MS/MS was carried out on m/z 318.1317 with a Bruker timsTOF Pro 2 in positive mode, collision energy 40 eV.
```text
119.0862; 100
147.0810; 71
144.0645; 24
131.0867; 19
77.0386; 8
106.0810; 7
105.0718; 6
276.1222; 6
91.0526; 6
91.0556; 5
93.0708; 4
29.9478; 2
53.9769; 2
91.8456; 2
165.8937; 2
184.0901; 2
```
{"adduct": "[M+H]+", "neutral_mass": "317.1239", "formula": "C15H18F3NO3", "smiles": "Cc1cc2c(cc1C)OC(C(=O)NCCC(O)C(F)(F)F)C2"}
